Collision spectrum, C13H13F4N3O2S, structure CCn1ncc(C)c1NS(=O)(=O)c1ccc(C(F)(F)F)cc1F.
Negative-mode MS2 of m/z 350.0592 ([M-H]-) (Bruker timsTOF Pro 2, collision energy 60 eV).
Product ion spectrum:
92.9957 3
96.0568 12 C4H6N3-
111.0053 5
139.0003 10
143.0118 100 C7H2F3-
159.0062 8
163.0185 46
196.0876 3
206.0724 2
209.0333 6
210.0427 3
211.0502 5
223.0390 3
226.0795 3
236.0439 6
246.0849 2
